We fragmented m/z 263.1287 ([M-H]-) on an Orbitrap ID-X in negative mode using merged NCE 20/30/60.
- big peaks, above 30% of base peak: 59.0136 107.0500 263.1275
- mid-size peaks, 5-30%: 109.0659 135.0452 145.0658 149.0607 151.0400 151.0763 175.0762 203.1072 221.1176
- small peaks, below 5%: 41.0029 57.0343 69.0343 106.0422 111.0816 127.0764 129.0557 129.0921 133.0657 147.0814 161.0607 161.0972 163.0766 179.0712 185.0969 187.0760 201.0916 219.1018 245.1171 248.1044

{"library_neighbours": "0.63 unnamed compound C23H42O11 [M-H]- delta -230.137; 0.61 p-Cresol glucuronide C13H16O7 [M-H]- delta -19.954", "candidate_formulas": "C15H20O4 (-0.7 ppm), C10H21ClN4O2 (+2.5 ppm), C8H20N6O2S (-3.3 ppm); 6 CHNOPSFCl formulas within 5 ppm", "formula": "C15H20O4", "fragments": "221.1176 C13H17O3-; 203.1072 C13H15O2-; 175.0762 C11H11O2-; 151.0763 C9H11O2-; 149.0607 C9H9O2-; 145.0658 C10H9O-; 135.0452 C8H7O2-; 107.0500 C7H7O-", "class": "Sesquiterpenoids", "np_class": "Terpenoids; Meroterpenoids", "smiles": "Cc1ccc(C(C)(O)C(=O)C=CC(C)(C)O)c(O)c1", "name": "Ligustiphenol", "reported_from": "Ostericum grosseserratum"}
